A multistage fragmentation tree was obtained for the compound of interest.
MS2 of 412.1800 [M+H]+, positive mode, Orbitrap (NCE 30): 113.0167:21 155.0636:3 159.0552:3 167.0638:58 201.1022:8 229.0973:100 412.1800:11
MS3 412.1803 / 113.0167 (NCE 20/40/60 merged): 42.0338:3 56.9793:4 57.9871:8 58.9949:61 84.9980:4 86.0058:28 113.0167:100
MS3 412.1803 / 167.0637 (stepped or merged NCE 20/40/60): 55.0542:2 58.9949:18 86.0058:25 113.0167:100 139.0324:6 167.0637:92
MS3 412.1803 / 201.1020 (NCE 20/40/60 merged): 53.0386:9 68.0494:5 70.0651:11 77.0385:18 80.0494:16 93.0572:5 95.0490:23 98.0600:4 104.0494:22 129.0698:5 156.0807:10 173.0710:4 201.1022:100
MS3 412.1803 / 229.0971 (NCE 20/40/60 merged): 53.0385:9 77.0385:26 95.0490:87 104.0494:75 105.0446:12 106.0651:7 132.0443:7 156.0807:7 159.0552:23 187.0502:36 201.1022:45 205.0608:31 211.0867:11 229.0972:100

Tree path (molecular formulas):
C21H26N5O2S+, minus C17H21N3O2 gives C4H5N2S+
C21H26N5O2S+, minus C13H15N3O2 gives C8H11N2S+
C21H26N5O2S+, minus C9H13N3OS gives C12H13N2O+
C21H26N5O2S+, minus C8H13N3S gives C13H13N2O2+
Empirical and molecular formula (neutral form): C21H25N5O2S. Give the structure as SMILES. CCCOc1cn(-c2ccccc2)nc1C(=O)NC1CCN(c2nccs2)CC1.
